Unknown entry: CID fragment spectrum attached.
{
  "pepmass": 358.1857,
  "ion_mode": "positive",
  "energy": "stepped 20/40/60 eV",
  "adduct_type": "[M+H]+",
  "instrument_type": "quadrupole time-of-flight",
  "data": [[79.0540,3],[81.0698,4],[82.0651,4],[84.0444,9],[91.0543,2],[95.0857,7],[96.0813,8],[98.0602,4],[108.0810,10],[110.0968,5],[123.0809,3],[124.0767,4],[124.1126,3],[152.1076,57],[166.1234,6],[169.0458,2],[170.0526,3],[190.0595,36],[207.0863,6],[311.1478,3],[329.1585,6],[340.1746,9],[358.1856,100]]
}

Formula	C16H22F3N5O
Smiles	C(=O)(NCCNc1nccc(C(F)(F)F)n1)C1CC1C1CCNCC1
Name	(1R,2S)-2-(piperidin-4-yl)-N-(2-{[4-(trifluoromethyl)pyrimidin-2-yl]amino}ethyl)cyclopropane-1-carboxamide
